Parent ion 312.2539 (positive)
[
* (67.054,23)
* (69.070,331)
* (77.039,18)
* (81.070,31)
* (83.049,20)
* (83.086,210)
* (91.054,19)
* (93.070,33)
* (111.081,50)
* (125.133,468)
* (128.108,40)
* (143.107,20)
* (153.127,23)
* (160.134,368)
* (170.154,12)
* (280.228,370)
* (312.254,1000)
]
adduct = [M+H]+
candidate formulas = C18H33NO3 (+1.9 ppm), C16H30FN5 (-6.1 ppm), C11H30FN7O2 (+6.8 ppm); 5 CHNOPSFCl formulas within 10 ppm
formula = C18H33NO3
precursor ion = C18H34NO3+
name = N-[2-methoxy-1-(oxan-4-yl)ethyl]-3,3,5-trimethylcyclohexane-1-carboxamide
smiles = COCC(NC(=O)C1CC(C)CC(C)(C)C1)C1CCOCC1
instrument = Bruker timsTOF Pro 2
collision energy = 20/40/60 eV combined
ccs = 179.8
